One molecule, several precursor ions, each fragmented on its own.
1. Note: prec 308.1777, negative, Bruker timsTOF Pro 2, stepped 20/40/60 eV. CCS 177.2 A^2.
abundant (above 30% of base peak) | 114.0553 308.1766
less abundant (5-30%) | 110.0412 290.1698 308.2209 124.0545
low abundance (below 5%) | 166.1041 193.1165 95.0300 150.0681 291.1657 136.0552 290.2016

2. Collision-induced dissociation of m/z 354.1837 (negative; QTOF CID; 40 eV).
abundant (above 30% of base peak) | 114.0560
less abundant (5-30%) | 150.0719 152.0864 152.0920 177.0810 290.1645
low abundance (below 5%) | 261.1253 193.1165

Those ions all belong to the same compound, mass 309.1850 from 308.1777 as [M-H]-, 309.1855 from 354.1837 as [M+HCOO]-.
1. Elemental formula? C16H24FN3O2
2. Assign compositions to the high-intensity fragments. from the [M-H]- precursor, 290.1698 C16H21FN3O-, 193.1165 C11H14FN2-, 166.1041 C10H13FN-, 114.0553 C5H8NO2-, 110.0412 C6H5FN-
3. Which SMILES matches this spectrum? CCC(CO)NC(=O)NC1CCCN(c2cccc(F)c2)C1
4. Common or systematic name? 1-[1-(3-fluorophenyl)piperidin-3-yl]-3-[(2S)-1-hydroxybutan-2-yl]urea
